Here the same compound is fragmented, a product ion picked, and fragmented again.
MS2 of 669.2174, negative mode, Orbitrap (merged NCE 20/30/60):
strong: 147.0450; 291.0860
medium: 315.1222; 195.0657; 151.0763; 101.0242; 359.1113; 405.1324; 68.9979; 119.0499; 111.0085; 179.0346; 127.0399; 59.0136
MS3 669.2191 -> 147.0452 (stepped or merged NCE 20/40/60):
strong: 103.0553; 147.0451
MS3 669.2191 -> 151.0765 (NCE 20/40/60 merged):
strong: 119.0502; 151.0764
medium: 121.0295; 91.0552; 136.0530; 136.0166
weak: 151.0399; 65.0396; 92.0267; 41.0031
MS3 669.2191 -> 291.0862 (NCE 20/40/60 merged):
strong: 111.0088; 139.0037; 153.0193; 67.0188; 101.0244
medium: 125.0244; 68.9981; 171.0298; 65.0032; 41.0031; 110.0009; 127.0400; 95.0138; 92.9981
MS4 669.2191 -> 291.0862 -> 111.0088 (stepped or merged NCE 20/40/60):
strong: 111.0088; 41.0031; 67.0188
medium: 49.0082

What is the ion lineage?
C34H37O14- -(C25H30O12)-> C9H7O2-
C34H37O14- -(C25H26O12)-> C9H11O2-
C34H37O14- -(C19H22O8)-> C15H15O6- -(C10H12O3)-> C5H3O3-
Which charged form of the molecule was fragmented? [M-H]-. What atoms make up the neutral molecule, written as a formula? C34H38O14. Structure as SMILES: COC(=O)C1=COC(OC2OC(CO)C(O)C(O)C2O)C(=CCOC(=O)C=Cc2ccccc2)C1CC(=O)OCCc1ccc(O)cc1.
